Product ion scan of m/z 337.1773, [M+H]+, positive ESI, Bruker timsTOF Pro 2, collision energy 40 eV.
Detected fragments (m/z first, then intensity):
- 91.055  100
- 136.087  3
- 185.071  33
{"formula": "C18H20N6O", "smiles": "Cc1nc(C2CCN(C(=O)c3cnn(Cc4ccccc4)c3)C2)n[nH]1"}
